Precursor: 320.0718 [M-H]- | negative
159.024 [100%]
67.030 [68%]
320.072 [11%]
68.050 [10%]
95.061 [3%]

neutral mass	321.0783
formula	C14H15N3O4S
groups	carboxylic acid, aniline nitrogen, sulfonamide, benzene ring, pyrazole
smiles	CCn1nccc1S(=O)(=O)N1c2ccccc2CC1C(=O)O
instrument	Orbitrap ID-X
collision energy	stepped or merged NCE 15/20/30/60
